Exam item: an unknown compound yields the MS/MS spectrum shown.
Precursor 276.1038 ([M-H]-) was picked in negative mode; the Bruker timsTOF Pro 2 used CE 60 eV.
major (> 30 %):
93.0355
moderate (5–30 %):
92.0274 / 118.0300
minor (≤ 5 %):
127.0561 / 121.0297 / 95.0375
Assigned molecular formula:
C18H15NO2
Proposed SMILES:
O=C(NCc1ccc2ccccc2c1)c1cccc(O)c1
